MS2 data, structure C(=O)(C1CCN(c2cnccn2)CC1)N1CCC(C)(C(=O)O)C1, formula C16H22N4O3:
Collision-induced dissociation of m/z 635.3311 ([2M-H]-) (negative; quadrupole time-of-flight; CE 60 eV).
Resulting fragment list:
[94.041, 48] (C4H4N3-),[128.071, 24] (C6H10NO2-),[162.104, 10] (C9H12N3-),[178.123, 14] (C11H16NO-),[205.109, 7] (C10H13N4O-),[273.172, 68] (C15H21N4O-),[317.162, 100] (C16H21N4O3-)
Collision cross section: 255.2
